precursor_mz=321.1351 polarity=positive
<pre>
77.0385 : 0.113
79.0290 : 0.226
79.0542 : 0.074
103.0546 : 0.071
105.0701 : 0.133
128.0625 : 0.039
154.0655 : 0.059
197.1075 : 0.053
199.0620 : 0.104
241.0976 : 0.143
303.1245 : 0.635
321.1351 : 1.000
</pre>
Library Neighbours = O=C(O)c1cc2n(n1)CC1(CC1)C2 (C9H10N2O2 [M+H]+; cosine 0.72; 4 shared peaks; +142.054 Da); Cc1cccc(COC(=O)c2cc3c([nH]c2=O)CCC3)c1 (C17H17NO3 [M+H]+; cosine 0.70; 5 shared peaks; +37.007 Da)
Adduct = [M+H]+
Formula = C18H16N4O2
Precursor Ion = C18H17N4O2+
Fragments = 303.1245 C18H15N4O+; 241.0976 C14H13N2O2+; 79.0290 C4H3N2+
Smiles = c1cncc(C(=O)Nc2cccnc2Oc2cccc(C)c2C)n1
Instrument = Bruker timsTOF Pro 2
Collision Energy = 20/40/60 eV combined
Ccs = 178.3
